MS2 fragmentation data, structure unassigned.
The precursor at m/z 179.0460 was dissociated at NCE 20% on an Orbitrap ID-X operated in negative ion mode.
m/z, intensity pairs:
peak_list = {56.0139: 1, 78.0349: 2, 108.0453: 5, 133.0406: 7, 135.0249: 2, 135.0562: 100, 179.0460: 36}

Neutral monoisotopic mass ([M-H]-): 179.0460 + 1.0073 = 180.0533 Da
Candidates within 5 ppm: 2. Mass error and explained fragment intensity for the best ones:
C6H10F2N2S 0.0 ppm, 2%
C8H8N2O3 -1.2 ppm, 98%
Annotation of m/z 135.0562 as C7H7N2O- requires C8H8N2O3; C6H10F2N2S cannot supply it.
Chosen: C8H8N2O3. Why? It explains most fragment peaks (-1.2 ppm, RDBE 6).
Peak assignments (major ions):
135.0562 C7H7N2O-, loss of carbon dioxide (CO2)
133.0406 C7H5N2O-, loss of formic acid (or H2O + CO) (CH2O2)
108.0453 C6H6NO-, loss of C2HNO2
Give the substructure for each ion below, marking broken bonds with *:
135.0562 *CNC(=O)c1cccnc1
133.0406 *CNC(=O)c1cccnc1
108.0453 *C(=O)c1cccnc1
Assigned: Nicotinuric acid / C8H8N2O3 / c1ccc(C(=O)NCC(=O)O)cn1
Classification: Organic acids and derivatives > Carboxylic acids and derivatives > Amino acids, peptides, and analogues
